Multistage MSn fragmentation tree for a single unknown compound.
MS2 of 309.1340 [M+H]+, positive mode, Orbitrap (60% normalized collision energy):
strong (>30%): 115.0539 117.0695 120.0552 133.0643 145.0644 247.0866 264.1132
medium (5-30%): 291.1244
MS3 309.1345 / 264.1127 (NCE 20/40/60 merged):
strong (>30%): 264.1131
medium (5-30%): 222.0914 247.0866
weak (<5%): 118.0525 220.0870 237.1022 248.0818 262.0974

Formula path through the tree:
C17H17N4O2+, minus CH3NO gives C16H14N3O+
FORMULA	C17H16N4O2
SMILES	OC(CNc1ncnc2ncccc12)c1ccc2c(c1)CCO2
